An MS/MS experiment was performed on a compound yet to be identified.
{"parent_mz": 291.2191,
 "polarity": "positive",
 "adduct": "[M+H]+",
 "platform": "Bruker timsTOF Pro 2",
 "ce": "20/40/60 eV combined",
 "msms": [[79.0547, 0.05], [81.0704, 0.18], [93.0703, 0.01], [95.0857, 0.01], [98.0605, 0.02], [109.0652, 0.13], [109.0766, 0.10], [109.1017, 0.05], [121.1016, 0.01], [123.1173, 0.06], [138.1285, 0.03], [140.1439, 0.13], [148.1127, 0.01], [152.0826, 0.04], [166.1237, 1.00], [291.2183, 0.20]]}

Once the [M+H]+ adduct is accounted for, M = 291.2191 - 1.0073 = 290.2118 Da.
Neutral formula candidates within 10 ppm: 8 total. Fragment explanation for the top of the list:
C13H27FN4O2 +0.1 ppm, 26%
C14H31N2O2P -1.7 ppm, 26%
C16H26N4O +4.0 ppm, 100%
C9H23FN10 +9.3 ppm, 35%
With C16H26N4O, the peak at m/z 166.1237 becomes C10H16NO+; with C9H23FN10 it stays unassigned.
Record: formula C16H26N4O; mass accuracy +4.0 ppm; RDBE 6; chosen by fragment support.
Taking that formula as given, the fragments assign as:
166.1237 C10H16NO+, loss of C6H11N3
140.1439 C9H18N+, loss of C7H9N3O
109.0766 C6H9N2+, loss of C10H18N2O
109.0652 C7H9O+, loss of C9H18N4
81.0704 C6H9+, loss of C10H18N4O
For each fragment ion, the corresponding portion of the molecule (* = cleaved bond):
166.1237 *C(=O)N1CC(C)C2CCCCC21
140.1439 *N1CC(C)C2CCCCC21
109.0766 *CCc1cnn(C)c1
81.0704 *C1CCCCC1*
The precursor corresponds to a C16H26N4O species with structure CC1CN(C(=O)NCCc2cnn(C)c2)C2CCCCC12.
